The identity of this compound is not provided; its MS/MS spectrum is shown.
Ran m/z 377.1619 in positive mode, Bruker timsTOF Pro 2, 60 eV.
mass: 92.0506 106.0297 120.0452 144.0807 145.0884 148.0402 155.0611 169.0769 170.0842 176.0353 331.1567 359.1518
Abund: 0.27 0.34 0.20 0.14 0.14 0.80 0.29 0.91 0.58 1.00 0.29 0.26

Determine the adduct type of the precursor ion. [M+H]+. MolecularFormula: C21H20N4O3. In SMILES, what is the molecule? O=C(Nc1cc(C)n(-c2cc(C)cc(C)c2)n1)c1ccc2c(c1)OCC(=O)N2.
